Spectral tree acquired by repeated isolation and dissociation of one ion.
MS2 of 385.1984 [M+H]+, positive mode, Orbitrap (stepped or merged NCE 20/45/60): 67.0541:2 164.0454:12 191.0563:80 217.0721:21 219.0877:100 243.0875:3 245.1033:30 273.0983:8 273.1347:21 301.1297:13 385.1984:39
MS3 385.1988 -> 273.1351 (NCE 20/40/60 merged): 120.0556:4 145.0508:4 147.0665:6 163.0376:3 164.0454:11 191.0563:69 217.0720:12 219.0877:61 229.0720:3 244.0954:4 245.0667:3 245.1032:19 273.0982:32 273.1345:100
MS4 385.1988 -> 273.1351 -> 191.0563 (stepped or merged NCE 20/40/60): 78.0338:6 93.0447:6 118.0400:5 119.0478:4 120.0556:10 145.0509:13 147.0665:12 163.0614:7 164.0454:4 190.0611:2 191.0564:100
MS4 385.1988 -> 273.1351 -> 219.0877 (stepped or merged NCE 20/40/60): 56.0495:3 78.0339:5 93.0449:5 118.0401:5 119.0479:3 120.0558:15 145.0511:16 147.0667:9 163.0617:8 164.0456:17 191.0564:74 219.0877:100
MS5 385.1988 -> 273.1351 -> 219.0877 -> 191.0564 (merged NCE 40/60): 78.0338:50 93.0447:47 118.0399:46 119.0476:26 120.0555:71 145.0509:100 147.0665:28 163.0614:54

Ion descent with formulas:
C19H25N6O3+ -(C5H8N2O)-> C14H17N4O2+ -(C6H10)-> C8H7N4O2+
C19H25N6O3+ -(C5H8N2O)-> C14H17N4O2+ -(C4H6)-> C10H11N4O2+ -(C2H4)-> C8H7N4O2+
{"formula": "C19H24N6O3", "name": "3-ethyl-2-{4-[3-(propan-2-yl)-1,2,4-oxadiazol-5-yl]piperidin-1-yl}-3H-imidazo[4,5-b]pyridine-6-carboxylic acid", "smiles": "CCn1c(N2CCC(c3nc(C(C)C)no3)CC2)nc2cc(C(=O)O)cnc21"}
